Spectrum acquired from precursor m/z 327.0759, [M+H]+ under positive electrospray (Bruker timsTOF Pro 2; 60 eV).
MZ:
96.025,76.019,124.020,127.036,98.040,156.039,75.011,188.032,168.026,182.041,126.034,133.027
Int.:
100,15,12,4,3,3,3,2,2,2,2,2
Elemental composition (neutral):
C15H10F4N2O2
What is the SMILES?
O=C(c1cncc(F)c1)N1CCOc2ccc(C(F)(F)F)cc21
